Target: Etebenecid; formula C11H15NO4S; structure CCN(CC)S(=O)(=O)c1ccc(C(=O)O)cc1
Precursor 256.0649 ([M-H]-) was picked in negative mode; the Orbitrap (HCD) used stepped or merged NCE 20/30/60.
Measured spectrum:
- 63.9620|27% (O2S-)
- 64.9698|29% (HO2S-)
- 136.0435|23% (C4H10NO2S-)
- 139.9934|27% (C6H4O2S-)
- 141.0014|7% (C6H5O2S-)
- 184.0434|100% (C8H10NO2S-)
- 212.0745|5% (C10H14NO2S-)
- 256.0646|23% (C11H14NO4S-)
